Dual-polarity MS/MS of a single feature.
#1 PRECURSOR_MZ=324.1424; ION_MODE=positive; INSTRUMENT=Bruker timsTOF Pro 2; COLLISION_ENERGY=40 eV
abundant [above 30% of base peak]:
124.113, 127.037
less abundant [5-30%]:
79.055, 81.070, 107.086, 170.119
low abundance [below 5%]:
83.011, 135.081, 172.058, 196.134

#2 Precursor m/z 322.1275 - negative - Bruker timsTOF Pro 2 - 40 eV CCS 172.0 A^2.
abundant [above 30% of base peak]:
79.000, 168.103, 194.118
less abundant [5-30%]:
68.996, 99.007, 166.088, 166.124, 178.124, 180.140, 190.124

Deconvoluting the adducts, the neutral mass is 323.1351 from 324.1424 as [M+H]+; 323.1348 from 322.1275 as [M-H]-.
Suggest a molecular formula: C14H20F3NO4. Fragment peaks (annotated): from the [M-H]- precursor, 194.118 C11H16NO2-, 178.124 C11H16NO-, 168.103 C9H14NO2-, 99.007 C2H2F3O-, 79.000 C2HF2O-. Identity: 1-[2-(2,2,2-trifluoroethoxy)propanoyl]-octahydro-1H-indole-2-carboxylic acid. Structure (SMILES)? CC(OCC(F)(F)F)C(=O)N1C(C(=O)O)CC2CCCCC21.
